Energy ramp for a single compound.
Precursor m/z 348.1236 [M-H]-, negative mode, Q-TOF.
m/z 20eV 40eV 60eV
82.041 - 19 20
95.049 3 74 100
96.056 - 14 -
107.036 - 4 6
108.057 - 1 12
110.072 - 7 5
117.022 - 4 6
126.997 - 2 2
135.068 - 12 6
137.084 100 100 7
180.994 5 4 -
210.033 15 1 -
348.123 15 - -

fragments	210.033 C10H9ClNO2-; 137.084 C6H9N4-; 135.068 C6H7N4-; 108.057 C5H6N3-; 96.056 C4H6N3-; 82.041 C3H4N3-
formula	C16H20ClN5O2
smiles	CCOc1cc(Cl)ccc1CNC(=O)N1CCn2nc(C)nc2C1
